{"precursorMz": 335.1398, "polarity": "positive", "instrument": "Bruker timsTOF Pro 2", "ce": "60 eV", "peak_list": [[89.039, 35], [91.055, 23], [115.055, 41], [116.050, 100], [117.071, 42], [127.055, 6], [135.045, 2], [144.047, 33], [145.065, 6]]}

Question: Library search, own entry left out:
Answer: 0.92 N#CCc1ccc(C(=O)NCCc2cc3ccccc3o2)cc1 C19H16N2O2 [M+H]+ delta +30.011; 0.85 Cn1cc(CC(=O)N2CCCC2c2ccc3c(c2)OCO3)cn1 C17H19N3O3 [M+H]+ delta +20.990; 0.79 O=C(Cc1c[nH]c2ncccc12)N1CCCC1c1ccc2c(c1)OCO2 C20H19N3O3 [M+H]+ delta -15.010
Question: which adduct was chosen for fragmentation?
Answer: [M+H]+
Question: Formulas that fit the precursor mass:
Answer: C20H18N2O3 (+2.3 ppm), C11H25Cl2FN4O2 (-4.0 ppm), C10H16F6N6 (-4.6 ppm), C14H23ClN2O5 (+8.9 ppm), C12H25ClF2N2O2S (+9.5 ppm); 66 CHNOPSFCl formulas within 10 ppm
Question: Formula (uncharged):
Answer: C20H18N2O3
Question: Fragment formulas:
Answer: 144.047 C9H6NO+; 117.071 C9H9+; 116.050 C8H6N+; 115.055 C9H7+; 89.039 C7H5+
Question: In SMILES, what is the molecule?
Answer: c12ccc(C3CCCN3C(=O)c3cccc(CC#N)c3)cc1OCO2
Question: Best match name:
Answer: 2-{3-[2-(1,3-dioxaindan-5-yl)pyrrolidine-1-carbonyl]phenyl}acetonitrile
